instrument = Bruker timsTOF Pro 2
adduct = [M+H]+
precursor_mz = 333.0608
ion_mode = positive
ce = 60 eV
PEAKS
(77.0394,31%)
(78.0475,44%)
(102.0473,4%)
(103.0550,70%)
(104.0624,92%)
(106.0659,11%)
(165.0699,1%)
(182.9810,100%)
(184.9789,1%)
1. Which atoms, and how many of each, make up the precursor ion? C16H18BrN2O+
2. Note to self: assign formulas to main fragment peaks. 182.9810 C8H8Br+; 104.0624 C8H8+; 103.0550 C8H7+
3. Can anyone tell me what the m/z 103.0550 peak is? C8H7+
4. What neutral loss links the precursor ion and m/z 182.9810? C8H10N2O
5. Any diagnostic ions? 77.0394 = phenyl
6. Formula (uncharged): C16H17BrN2O
7. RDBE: 9
8. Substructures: amide; secondary amine; benzene ring; aryl bromide
9. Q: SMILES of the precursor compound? c1cccc(C(NCc2cccc(C)c2Br)C(N)=O)c1
